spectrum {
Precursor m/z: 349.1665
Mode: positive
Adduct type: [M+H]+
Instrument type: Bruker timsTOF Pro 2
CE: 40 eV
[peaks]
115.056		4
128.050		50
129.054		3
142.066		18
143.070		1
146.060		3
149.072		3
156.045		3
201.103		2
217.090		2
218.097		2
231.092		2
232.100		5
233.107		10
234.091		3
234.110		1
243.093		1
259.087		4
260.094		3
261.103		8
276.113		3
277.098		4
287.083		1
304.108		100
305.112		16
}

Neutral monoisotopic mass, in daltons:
348.1586
Which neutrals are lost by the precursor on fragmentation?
C2H7N (dimethylamine or ethylamine) to 304.108
What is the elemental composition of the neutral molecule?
C20H20N4O2
What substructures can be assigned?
amide, tertiary amine, benzene ring, pyridine
Assigned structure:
CN(C)Cc1ccc(C(N)=O)cc1NC(=O)c1nccc2ccccc12
